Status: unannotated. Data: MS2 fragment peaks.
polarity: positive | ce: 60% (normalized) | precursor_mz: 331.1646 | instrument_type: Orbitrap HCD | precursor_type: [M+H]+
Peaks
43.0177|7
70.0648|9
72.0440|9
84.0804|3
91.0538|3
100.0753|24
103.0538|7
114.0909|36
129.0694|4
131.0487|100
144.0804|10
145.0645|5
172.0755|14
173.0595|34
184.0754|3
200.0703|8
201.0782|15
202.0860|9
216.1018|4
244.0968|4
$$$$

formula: C18H22N2O4
smiles: c1ccc(C2C(C(C)=O)=C(O)C(=O)N2CCN2CCOCC2)cc1
